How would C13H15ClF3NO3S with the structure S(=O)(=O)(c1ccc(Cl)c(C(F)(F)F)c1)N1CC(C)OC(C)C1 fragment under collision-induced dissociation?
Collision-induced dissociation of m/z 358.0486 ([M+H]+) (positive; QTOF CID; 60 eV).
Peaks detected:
strong [> 30 %] at m/z 70.0654 [C4H8N+] / 178.9877 [C7H3ClF3+].
medium [5–30 %] at m/z 71.0732 [C4H9N+] / 82.0649 [C5H8N+] / 143.0115 [C7H2F3+] / 144.0185 [C7H3F3+].
weak [≤ 5 %] at m/z 100.0753 [C5H10NO+].
Ion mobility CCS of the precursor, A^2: 171.3
